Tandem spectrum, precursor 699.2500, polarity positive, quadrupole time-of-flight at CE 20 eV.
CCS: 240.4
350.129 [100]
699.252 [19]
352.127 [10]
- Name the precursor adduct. [2M+H]+
- Best-fit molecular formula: C15H19N5O3S
